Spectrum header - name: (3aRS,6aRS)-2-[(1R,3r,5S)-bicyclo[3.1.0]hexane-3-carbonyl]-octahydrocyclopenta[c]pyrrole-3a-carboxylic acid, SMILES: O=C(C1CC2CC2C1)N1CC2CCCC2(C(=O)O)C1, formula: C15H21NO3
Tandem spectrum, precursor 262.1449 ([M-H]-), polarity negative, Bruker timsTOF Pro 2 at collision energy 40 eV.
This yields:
mz <- c(124.077, 154.087, 189.127, 218.156, 262.144)
intensity <- c(100, 49, 3, 38, 5)
annotation <- c("C7H10NO-", "C8H12NO2-", "C13H17O-", "C14H20NO-", "C15H20NO3-")
